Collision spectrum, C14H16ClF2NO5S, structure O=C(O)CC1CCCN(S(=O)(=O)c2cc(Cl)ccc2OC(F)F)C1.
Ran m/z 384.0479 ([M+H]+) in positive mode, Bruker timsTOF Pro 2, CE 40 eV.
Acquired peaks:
s (above 30% of base peak): 128.9915,156.0830,173.9889,240.9541 | m (5-30%): 81.0706,83.0734,96.0812,97.0890,124.0766,144.9860,148.9976,156.9972,174.9627,176.9925,217.9677,234.0695
